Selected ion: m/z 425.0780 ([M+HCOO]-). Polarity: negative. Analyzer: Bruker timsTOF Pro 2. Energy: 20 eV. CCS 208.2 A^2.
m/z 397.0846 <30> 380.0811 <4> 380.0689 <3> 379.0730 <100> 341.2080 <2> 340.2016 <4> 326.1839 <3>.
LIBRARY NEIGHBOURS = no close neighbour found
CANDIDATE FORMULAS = C17H18Cl2N4O2 (-2.3 ppm), C10H17ClN8O4S (+4.2 ppm), C11H22ClFN2O7S (-5.9 ppm), C10H20ClF2N4O5P (-7.9 ppm), C18H18F2N2OS2 (-8.1 ppm); 178 CHNOPSFCl formulas within 10 ppm
FORMULA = C17H18Cl2N4O2
FRAGMENTS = 380.0811 C17H18Cl2N4O2-; 379.0730 C17H17Cl2N4O2-
NAME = N-[1-(2,4-dichlorophenyl)piperidin-3-yl]-2H,3H-pyrazolo[3,2-b][1,3]oxazole-6-carboxamide
SMILES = O=C(NC1CCCN(c2ccc(Cl)cc2Cl)C1)c1cc2n(n1)CCO2
